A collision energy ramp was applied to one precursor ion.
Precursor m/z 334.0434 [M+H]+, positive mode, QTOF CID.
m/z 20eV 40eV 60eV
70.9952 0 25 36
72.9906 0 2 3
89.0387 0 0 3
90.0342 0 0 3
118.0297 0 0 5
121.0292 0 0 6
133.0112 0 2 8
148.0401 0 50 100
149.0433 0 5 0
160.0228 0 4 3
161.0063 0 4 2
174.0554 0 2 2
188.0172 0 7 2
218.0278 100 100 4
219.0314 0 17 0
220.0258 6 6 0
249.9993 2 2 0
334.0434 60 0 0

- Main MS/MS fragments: 218.0278 C11H8NO2S+
- Determine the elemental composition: C13H11N5O2S2
- What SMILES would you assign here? Nc1nnc(SCc2csc(-c3ccc4c(c3)OCO4)n2)[nH]1
